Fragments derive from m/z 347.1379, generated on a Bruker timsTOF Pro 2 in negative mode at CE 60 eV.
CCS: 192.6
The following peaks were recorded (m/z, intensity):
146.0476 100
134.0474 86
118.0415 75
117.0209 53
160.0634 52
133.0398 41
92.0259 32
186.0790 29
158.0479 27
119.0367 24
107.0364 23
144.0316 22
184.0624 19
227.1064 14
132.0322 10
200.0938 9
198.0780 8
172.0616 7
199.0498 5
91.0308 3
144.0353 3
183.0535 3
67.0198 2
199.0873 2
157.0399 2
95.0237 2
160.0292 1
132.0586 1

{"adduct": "[M-H]-", "neutral_mass": "348.1447", "precursor_ion": "C17H15N8O-", "fragments": "146.0476 C6H4N5-; 134.0474 C5H4N5-; 118.0415 C6H4N3-", "diagnostic_ions": "134.0474 = deprotonated adenine", "formula": "C17H16N8O", "rdbe": "14", "groups": "pyridine; piperidine; imidazole; pyrimidine", "smiles": "c1ccc(-c2noc(C3CCN(c4ncnc5nc[nH]c45)CC3)n2)nc1"}
